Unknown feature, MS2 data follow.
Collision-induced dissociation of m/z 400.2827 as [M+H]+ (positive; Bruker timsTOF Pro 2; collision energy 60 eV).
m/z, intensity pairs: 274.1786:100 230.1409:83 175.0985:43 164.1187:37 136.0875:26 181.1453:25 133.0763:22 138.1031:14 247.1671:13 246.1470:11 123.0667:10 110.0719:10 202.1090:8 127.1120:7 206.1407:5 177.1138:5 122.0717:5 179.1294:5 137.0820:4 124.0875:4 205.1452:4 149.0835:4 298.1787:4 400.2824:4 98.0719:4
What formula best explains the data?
C21H33N7O
What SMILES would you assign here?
CCn1cnnc1C1CCN(c2cc(NC3CCCOC3C(C)C)ncn2)CC1
